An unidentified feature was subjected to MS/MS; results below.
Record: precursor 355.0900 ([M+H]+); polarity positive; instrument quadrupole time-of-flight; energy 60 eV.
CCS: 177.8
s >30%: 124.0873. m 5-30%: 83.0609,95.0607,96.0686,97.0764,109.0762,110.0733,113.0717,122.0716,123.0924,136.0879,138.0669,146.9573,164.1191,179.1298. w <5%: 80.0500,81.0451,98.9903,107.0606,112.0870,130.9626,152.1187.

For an [M+H]+ ion, the uncharged species has mass 355.0900 - 1.0073 = 354.0827 Da.
128 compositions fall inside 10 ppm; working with C14H18N4O3S2 (+2.0 ppm; RDBE 8).
My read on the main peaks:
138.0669 C6H8N3O+, loss of C8H11NO2S2
136.0879 C7H10N3+, loss of C7H9NO3S2
124.0873 C6H10N3+, loss of C8H9NO3S2
123.0924 C7H11N2+, loss of C7H8N2O3S2
122.0716 C6H8N3+, loss of C8H11NO3S2
113.0717 C5H9N2O+, loss of C9H10N2O2S2
109.0762 C6H9N2+, loss of C8H10N2O3S2
96.0686 C5H8N2+, loss of C9H11N2O3S2
95.0607 C5H7N2+, loss of C9H12N2O3S2
Putative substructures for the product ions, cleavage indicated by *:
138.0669 *C(=O)N(*)c1cc(C)nn1C
136.0879 *CCN(*)c1cc(C)nn1C
124.0873 *CN(*)c1cc(C)nn1C
122.0716 *CN(*)c1cc(C)nn1C
The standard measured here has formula C14H18N4O3S2 and structure Cc1cc(N2CCCC(NS(=O)(=O)c3cccs3)C2=O)n(C)n1.
